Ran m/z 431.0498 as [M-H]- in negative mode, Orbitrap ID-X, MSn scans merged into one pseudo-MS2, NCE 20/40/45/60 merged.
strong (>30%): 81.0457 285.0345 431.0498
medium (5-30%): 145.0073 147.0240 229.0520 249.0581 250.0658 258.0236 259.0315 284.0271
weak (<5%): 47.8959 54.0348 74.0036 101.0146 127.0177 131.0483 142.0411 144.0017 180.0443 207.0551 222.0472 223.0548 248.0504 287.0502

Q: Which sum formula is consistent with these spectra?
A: C18H14ClFN6O2S
Q: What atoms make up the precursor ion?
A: C18H13ClFN6O2S-
Q: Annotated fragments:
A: 249.0581 C14H6FN4-, 229.0520 C14H5N4-, 145.0073 C4H5N2O2S-, 144.0017 C6H4ClFN-, 81.0457 C4H5N2-
Q: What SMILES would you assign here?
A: c1cccc2nc(NS(=O)(=O)c3cnn(C)c3)c(Nc3ccc(F)c(Cl)c3)nc12
